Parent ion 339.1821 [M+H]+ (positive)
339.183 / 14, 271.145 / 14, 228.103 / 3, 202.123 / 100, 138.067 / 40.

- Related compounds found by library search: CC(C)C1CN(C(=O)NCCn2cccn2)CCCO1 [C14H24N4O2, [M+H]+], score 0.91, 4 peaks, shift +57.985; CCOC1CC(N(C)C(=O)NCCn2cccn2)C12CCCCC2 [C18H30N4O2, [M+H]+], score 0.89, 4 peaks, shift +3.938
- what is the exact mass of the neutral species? 338.1743
- Formula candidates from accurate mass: C19H22N4O2 (+1.6 ppm), C16H26ClF3N2 (+3.4 ppm), C16H28F2O3S (+6.2 ppm), C15H28ClFN2O3 (-7.2 ppm), C16H26N4O2S (-8.3 ppm); 38 CHNOPSFCl formulas within 10 ppm
- Identify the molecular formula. C19H22N4O2
- Main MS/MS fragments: 271.145 C16H19N2O2+; 228.103 C14H14NO2+; 202.123 C13H16NO+; 138.067 C6H8N3O+
- What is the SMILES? O=C(NCCn1cccn1)N1CCCC2(C=Cc3ccccc3O2)C1
- MS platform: Bruker timsTOF Pro 2
- Collision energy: 20 eV
- Collision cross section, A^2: 177.1
